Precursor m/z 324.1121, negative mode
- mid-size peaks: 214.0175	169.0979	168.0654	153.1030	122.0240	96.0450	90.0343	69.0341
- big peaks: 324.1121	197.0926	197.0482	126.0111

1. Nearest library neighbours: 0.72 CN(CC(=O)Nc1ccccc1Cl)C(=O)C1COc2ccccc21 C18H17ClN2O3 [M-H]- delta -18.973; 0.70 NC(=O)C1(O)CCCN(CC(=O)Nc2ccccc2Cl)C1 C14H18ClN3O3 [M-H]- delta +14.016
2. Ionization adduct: [M-H]-
3. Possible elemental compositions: C15H20ClN3O3 (+0.2 ppm), C8H19F4N5O2S (-0.6 ppm), C8H20ClN9OS (-1.9 ppm), C13H24FNO3S2 (+3.7 ppm), C11H21F2N5S2 (-3.9 ppm); 22 CHNOPSFCl formulas within 5 ppm
4. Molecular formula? C15H20ClN3O3
5. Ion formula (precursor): C15H19ClN3O3-
6. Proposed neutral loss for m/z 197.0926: C6H6ClN
7. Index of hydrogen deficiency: 7
8. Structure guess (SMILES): CC(C(=O)Nc1ccccc1Cl)N1CCC(O)(C(N)=O)CC1
9. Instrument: Orbitrap ID-X
10. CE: merged NCE 20/30/60
